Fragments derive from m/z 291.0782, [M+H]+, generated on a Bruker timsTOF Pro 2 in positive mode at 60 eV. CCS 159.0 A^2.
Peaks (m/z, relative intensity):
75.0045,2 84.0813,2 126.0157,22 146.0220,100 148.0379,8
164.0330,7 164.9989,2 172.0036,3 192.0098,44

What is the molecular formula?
C12H13F3N2OS
Identified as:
1-(pyrrolidin-1-yl)-2-{[5-(trifluoromethyl)pyridin-2-yl]sulfanyl}ethan-1-one
Proposed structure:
O=C(CSc1ccc(C(F)(F)F)cn1)N1CCCC1
